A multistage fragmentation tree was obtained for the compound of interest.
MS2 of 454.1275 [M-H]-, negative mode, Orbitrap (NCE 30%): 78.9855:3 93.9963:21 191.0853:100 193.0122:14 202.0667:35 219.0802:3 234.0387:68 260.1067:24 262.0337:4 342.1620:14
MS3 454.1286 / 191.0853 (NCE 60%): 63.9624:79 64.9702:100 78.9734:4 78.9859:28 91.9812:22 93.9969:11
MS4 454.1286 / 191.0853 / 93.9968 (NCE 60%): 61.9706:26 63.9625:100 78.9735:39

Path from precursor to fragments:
C20H25FN3O4S2-, minus C13H10FNO2S gives C7H15N2O2S-, minus C6H11N gives CH4NO2S-
- what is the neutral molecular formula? C20H26FN3O4S2
- Which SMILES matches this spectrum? CS(=O)(=O)NCC1CCCCN1C(=O)C1CSC2(c3ccc(F)cc3)CCC(=O)N12
